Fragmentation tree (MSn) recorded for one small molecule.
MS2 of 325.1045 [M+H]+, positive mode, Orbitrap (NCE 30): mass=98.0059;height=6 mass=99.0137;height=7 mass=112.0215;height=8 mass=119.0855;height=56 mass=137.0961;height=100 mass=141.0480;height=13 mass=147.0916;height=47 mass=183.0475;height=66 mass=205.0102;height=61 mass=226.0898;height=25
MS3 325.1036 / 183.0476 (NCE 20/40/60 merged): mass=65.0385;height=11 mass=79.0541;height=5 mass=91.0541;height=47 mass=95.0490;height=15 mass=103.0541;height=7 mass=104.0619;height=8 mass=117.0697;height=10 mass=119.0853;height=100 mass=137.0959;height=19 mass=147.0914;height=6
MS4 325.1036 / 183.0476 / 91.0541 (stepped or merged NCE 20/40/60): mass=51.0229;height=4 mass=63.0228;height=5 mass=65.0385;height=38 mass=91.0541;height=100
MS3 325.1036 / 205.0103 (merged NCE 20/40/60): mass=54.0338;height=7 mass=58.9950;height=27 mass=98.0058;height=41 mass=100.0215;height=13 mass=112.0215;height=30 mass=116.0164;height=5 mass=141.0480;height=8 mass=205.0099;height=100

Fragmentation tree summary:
C15H21N2O2S2+, minus C6H10N2S gives C9H11O2S+
C15H21N2O2S2+, minus C9H12 gives C6H9N2O2S2+
formula: C15H20N2O2S2
smiles: Cc1cc(C)c(S(=O)(=O)N(C)CCc2nccs2)c(C)c1
